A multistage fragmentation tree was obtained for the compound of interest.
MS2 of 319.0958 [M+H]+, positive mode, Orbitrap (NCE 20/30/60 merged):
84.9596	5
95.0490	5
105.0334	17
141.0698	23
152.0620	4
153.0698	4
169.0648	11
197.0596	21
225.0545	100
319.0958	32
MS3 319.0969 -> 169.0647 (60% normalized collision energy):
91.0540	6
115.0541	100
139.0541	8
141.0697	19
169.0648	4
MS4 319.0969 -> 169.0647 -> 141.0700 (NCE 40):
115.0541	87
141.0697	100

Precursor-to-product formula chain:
C20H15O4+ -(C8H6O3)-> C12H9O+ -(CO)-> C11H9+
{"formula": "C20H14O4", "smiles": "c1cc(O)ccc1C1(c2ccc(O)cc2)OC(=O)c2ccccc21", "name": "phenolphthalein"}
